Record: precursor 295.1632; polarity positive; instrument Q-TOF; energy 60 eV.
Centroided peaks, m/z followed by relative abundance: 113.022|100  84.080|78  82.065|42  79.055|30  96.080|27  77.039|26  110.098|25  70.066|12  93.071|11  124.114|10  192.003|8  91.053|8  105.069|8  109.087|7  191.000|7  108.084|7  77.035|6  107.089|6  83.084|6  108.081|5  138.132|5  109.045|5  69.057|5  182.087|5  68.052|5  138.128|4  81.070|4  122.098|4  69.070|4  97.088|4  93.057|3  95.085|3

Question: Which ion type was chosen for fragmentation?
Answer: [M+H]+
Question: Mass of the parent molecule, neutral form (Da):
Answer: 294.1555
Question: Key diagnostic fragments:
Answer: 70.066 = pyrrolinium (proline/pyrrolidine immonium)
Question: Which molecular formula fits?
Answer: C13H21F3N2O2
Question: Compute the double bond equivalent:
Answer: 3
Question: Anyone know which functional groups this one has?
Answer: amide, tertiary amine, pyrrolidine, trifluoromethyl
Question: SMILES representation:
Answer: CN1CCCC1C1CCCN1C(=O)COCC(F)(F)F
